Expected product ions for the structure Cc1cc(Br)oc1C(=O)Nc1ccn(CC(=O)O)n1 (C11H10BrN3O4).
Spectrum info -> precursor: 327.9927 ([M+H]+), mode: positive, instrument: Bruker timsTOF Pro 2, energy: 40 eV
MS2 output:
95.0242 3
122.0349 100
130.9480 3
132.9633 8
160.9602 3
168.0417 2
186.9389 17
203.0617 2
309.9805 4
CCS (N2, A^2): 166.3
